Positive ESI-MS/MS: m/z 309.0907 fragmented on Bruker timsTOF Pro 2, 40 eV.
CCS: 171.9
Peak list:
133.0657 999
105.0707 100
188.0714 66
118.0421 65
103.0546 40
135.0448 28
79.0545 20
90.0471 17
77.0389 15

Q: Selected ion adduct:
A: [M+H]+
Q: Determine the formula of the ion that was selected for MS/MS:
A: C14H17N2O4S+
Q: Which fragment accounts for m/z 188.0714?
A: C11H10NO2+
Q: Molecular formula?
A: C14H16N2O4S
Q: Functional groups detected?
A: methoxy, sulfonamide, benzene ring
Q: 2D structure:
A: O=S1(=O)CCCN1Cc1ncc(-c2cccc(OC)c2)o1
